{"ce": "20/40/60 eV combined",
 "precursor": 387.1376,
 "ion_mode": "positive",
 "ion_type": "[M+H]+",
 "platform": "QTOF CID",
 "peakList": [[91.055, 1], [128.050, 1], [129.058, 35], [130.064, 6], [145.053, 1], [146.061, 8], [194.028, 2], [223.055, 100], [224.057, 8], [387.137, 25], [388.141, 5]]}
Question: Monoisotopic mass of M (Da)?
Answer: 386.1300
Question: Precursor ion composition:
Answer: C20H23N2O4S+
Question: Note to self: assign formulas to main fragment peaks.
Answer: 146.061 C9H8NO+, 129.058 C9H7N+
Question: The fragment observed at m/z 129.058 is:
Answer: C9H7N+
Question: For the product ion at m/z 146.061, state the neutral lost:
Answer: C11H15NO3S
Question: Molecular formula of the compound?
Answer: C20H22N2O4S
Question: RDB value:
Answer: 11
Question: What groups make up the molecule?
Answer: alcohol, sulfonamide, benzene ring, pyridine
Question: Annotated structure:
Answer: n1ccc2c(S(=O)(=O)N(C)C(CO)c3ccc(OCC)cc3)cccc2c1
